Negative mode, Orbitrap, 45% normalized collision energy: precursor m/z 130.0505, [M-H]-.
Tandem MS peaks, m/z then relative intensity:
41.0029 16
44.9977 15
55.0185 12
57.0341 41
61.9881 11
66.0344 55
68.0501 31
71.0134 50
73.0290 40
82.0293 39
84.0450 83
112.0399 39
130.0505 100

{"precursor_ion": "C5H8NO3-", "fragments": "112.0399 C5H6NO2-, 84.0450 C4H6NO-, 82.0293 C4H4NO-, 73.0290 C3H5O2-, 71.0134 C3H3O2-, 68.0501 C4H6N-, 66.0344 C4H4N-, 57.0341 C3H5O-", "neutral_losses": "H2O (water) to 112.0399, CH2O2 (formic acid (or H2O + CO)) to 84.0450", "formula": "C5H9NO3", "np_class": "Amino acids and Peptides; Small peptides", "groups": "carboxylic acid, alcohol, secondary amine, pyrrolidine", "smiles": "O=C(O)C1CC(O)CN1", "name": "cis-4-Hydroxy-D-proline"}
